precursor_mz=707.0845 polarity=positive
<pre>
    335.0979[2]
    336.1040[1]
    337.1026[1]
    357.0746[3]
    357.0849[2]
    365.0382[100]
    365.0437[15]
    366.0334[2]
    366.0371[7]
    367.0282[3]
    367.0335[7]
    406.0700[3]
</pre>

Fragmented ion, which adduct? [2M+Na]+. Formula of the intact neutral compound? C14H12F2N2O4S. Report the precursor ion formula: C28H24F4N4NaO8S2+. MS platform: Bruker timsTOF Pro 2. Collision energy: 20 eV. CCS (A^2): 243.1.
